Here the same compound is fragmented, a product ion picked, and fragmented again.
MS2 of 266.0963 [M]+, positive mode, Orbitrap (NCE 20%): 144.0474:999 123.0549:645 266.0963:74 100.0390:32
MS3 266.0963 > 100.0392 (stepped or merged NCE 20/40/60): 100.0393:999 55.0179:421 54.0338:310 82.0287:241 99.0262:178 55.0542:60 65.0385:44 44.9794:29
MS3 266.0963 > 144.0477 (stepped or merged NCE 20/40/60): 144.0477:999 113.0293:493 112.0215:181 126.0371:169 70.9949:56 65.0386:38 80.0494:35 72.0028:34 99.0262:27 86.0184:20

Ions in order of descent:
C12H16N3O2S+ -(C6H6N2O)-> C6H10NOS+
formula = C12H16N3O2S+
class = Pyrimidines and pyrimidine derivatives
name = Oxythiamine
smiles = Cc1ncc(C[n+]2csc(CCO)c2C)c(=O)[nH]1
